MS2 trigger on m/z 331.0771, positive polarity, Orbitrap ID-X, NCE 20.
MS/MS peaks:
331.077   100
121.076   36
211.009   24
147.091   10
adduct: [M+H]+
formula: C16H15ClN4S
groups: benzene ring; pyridine; piperazine; thiazole; aryl chloride
smiles: Clc1cccc2sc(N3CCN(c4ccccn4)CC3)nc12
